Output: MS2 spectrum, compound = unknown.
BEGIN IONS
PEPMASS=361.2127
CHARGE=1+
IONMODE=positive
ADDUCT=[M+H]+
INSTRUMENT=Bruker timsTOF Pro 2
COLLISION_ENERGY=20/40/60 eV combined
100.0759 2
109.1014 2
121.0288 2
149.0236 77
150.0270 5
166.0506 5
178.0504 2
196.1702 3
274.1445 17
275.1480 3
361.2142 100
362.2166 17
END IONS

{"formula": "C20H28N2O4", "groups": "amide, tertiary amine, benzene ring, morpholine", "smiles": "O=C(NCC1(CN2CCOCC2)CCCCC1)c1cccc2c1OCO2"}
